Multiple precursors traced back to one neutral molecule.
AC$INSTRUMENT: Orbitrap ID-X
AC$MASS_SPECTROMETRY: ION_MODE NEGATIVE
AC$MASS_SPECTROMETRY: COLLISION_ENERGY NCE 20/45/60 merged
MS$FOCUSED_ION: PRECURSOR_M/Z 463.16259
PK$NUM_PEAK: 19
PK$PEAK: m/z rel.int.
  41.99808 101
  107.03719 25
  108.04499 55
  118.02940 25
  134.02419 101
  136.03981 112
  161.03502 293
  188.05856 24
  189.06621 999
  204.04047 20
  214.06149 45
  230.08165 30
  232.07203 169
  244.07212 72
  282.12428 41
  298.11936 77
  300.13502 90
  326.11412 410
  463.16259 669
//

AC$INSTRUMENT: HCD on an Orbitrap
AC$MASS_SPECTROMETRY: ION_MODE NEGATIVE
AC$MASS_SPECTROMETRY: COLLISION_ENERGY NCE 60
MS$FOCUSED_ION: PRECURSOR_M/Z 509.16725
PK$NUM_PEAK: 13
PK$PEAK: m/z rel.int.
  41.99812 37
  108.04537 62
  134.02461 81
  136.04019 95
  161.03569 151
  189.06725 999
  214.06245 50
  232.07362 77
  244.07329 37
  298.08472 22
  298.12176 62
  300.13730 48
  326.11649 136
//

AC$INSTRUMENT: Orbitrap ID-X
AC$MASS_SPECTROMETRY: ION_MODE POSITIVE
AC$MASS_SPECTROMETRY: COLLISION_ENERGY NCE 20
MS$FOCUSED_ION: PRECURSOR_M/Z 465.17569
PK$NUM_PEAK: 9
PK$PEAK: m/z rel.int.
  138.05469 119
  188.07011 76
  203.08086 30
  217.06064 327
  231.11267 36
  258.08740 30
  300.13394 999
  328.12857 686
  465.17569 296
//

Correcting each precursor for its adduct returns 464.1699 from 463.16259 as [M-H]-; 464.1690 from 509.16725 as [M+HCOO]-; 464.1684 from 465.17569 as [M+H]+.
Give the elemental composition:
C24H24N4O6
Fragment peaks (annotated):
from the [M+HCOO]- precursor, 232.07362 C11H10N3O3-; 189.06725 C10H9N2O2-; 161.03569 C8H5N2O2-; 136.04019 C7H6NO2-; 134.02461 C7H4NO2-
Suggested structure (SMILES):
CCn1c(=O)[nH]c2cc(C(=O)N3CCC(C(=O)Nc4ccc5c(c4)OCO5)CC3)ccc2c1=O
